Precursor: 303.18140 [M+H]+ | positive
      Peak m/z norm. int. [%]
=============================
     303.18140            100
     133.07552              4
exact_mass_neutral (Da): 302.1743. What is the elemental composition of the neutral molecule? C16H22N4O2. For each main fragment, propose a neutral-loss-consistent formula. 133.07552 C8H9N2+. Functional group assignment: amide; pyridine; piperidine. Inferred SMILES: CC(=O)N1CCC(C(=O)NC2CN(c3ccccn3)C2)CC1. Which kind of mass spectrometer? Orbitrap ID-X. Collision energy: 20% (normalized).
